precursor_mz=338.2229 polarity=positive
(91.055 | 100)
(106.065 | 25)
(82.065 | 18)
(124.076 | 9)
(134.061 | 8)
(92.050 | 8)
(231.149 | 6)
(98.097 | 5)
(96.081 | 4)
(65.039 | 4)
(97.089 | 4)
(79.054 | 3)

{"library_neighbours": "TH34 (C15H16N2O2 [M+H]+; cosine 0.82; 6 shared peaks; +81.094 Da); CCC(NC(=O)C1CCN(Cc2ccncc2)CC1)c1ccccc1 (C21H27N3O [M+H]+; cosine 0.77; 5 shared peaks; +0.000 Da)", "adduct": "[M+H]+", "candidate_formulas": "C21H27N3O (+0.6 ppm), C13H31N5O3S (+2.6 ppm), C16H33FNO3P (-7.7 ppm); 18 CHNOPSFCl formulas within 10 ppm", "formula": "C21H27N3O", "precursor_ion": "C21H28N3O+", "smiles": "CC1(C)CN(C(=O)CCc2cccnc2)CCN1Cc1ccccc1", "instrument": "Bruker timsTOF Pro 2", "collision_energy": "60 eV", "ccs": "177.2"}
